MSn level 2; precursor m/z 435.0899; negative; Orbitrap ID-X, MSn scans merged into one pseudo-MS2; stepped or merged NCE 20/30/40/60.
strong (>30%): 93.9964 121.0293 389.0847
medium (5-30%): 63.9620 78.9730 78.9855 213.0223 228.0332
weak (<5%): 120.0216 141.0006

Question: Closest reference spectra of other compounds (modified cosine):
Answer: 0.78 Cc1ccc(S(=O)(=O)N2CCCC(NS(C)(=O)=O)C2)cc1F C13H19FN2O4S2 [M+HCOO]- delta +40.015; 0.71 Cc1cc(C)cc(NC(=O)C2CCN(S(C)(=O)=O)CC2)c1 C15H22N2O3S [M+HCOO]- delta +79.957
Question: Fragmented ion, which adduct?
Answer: [M+HCOO]-
Question: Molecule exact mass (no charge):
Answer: 390.0919
Question: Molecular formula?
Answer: C15H22N2O6S2
Question: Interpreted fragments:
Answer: 389.0847 C15H21N2O6S2-; 213.0223 C9H9O4S-; 121.0293 C7H5O2-; 93.9964 CH4NO2S-; 78.9855 CH3O2S-
Question: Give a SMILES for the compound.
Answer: CCOC(=O)c1cccc(S(=O)(=O)N2CCCC(NS(C)(=O)=O)C2)c1
